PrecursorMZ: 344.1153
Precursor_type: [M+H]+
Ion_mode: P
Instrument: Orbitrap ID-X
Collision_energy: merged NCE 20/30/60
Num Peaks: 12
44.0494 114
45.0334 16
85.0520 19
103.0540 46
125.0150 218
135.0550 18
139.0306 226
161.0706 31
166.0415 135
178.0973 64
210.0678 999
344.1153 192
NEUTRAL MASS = 343.1088
FORMULA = C18H18ClN3O2
RDBE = 11
SMILES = O=C(CCc1cccc(Cl)c1)NCCn1cc(-c2ccoc2)cn1
